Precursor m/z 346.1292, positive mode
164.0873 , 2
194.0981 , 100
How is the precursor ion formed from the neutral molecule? [M+H]+. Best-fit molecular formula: C14H15F4N5O. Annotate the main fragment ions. 194.0981 C11H13FNO+. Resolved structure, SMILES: c1ccc(C2CN(Cc3nnnn3CC(F)(F)F)CCO2)c(F)c1. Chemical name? 2-(2-fluorophenyl)-4-{[1-(2,2,2-trifluoroethyl)-1H-1,2,3,4-tetrazol-5-yl]methyl}morpholine. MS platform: Bruker timsTOF Pro 2. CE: 20 eV. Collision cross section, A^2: 173.3.
